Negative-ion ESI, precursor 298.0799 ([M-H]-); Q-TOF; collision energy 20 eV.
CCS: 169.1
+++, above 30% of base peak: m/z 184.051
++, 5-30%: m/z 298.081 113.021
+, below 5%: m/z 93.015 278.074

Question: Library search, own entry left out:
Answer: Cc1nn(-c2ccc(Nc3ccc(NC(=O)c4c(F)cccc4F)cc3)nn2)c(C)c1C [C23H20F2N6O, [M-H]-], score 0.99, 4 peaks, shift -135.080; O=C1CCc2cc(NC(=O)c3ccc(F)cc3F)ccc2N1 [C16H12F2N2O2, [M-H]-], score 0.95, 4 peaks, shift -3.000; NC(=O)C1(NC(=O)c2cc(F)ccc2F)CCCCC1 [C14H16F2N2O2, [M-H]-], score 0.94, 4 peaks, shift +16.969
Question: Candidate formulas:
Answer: C16H11F2N3O (+0.5 ppm), C11H23ClNO2PS (-1.3 ppm), C8H18N3O7P (-3.5 ppm); 40 CHNOPSFCl formulas within 10 ppm
Question: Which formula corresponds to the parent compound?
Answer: C16H11F2N3O
Question: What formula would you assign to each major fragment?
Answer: 184.051 C10H6N3O-; 113.021 C6H3F2-
Question: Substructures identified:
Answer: amide, benzene ring, imidazole, aryl fluoride
Question: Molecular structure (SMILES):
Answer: O=C(Nc1cccc(-c2ncc[nH]2)c1)c1cccc(F)c1F
Question: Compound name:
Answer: 2,3-difluoro-N-[3-(1H-imidazol-2-yl)phenyl]benzamide
